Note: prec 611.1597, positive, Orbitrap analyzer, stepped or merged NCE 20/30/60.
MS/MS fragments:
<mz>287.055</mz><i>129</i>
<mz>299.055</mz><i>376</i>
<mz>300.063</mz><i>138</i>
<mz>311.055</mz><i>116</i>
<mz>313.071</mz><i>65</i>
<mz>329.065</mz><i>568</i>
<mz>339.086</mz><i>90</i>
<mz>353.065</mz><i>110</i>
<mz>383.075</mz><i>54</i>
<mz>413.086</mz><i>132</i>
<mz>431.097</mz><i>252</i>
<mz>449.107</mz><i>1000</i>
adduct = [M+H]+
formula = C27H30O16
precursor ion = C27H31O16+
fragments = 449.107 C21H21O11+; 329.065 C17H13O7+; 299.055 C16H11O6+
class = Flavonoids
np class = Shikimates and Phenylpropanoids / Flavonoids
name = 2''-O-beta-L-galactopyranosylorientin
smiles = O=c1cc(-c2ccc(O)c(O)c2)oc2c(C3OC(CO)C(O)C(O)C3OC3OC(CO)C(O)C(O)C3O)c(O)cc(O)c12
main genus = Trollius
